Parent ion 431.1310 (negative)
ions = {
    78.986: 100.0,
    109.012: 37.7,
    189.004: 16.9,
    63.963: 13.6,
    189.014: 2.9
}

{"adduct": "[M+HCOO]-", "candidate_formulas": "C14H24F2N2O6S (+1.3 ppm), C17H26N2O4S2 (-1.6 ppm), C19H21F3O5 (-3.4 ppm), C9H22ClF3N6O5 (+9.2 ppm); 136 CHNOPSFCl formulas within 10 ppm", "formula": "C17H26N2O4S2", "fragments": "189.004 C7H9O2S2-, 109.012 C6H5S-, 78.986 CH3O2S-, 63.963 O2S-", "rdbe": "6", "groups": "amide, lactam, sulfone, thiophene", "smiles": "Cc1sc(C(=O)NC2CCC(=O)NC2C(C)(C)C)cc1CS(C)(=O)=O", "instrument": "Bruker timsTOF Pro 2", "collision_energy": "60 eV", "ccs": "201.6"}
